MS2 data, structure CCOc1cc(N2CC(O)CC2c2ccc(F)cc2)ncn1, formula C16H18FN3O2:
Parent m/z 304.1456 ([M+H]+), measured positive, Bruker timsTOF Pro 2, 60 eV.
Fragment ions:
# strong (over 30%)
82.028 [C4H4NO+],110.023,127.054 [C10H7+],146.053 [C10H7F+],159.061,185.064
# medium (5 to 30%)
133.045 [C9H6F+]
